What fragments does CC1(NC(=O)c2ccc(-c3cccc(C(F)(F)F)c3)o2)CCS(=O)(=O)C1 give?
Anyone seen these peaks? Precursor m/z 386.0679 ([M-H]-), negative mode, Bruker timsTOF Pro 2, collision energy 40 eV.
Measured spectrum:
Large: 78.9860 / 211.0375 / 63.9630 / 169.0269
Ion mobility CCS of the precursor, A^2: 191.6
